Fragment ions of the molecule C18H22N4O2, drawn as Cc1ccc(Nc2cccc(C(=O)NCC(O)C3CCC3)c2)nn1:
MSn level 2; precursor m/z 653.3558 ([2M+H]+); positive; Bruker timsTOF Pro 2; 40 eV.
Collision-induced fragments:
mz,intensity,formula
212.0829,24,C12H10N3O+
229.1097,4,C12H13N4O+
230.0929,5,
241.1094,3,C13H13N4O+
309.1718,10,C18H21N4O+
327.1821,100,C18H23N4O2+
CCS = 254.6
